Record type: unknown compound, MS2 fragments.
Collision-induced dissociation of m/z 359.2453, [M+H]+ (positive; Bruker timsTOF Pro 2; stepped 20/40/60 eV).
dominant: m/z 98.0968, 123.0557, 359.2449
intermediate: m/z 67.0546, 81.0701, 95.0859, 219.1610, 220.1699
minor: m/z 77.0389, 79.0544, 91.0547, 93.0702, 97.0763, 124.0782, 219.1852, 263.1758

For [M+H]+ the neutral molecule weighs 359.2453 - 1.0073 = 358.2380.
Accurate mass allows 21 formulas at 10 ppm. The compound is C20H30N4O2 (+3.2 ppm, 8 rings plus double bonds).
Explained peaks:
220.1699 C14H22NO+, loss of C6H9N3O
123.0557 C6H7N2O+, loss of C14H24N2O
98.0968 C6H12N+, loss of C14H19N3O2
95.0859 C7H11+, loss of C13H20N4O2
81.0701 C6H9+, loss of C14H22N4O2
Assigned: N-[1-(1-cyclobutylcyclopropanecarbonyl)-3-methylpiperidin-3-yl]-1,3-dimethyl-1H-pyrazole-4-carboxamide / C20H30N4O2 / Cc1nn(C)cc1C(=O)NC1(C)CCCN(C(=O)C2(C3CCC3)CC2)C1
A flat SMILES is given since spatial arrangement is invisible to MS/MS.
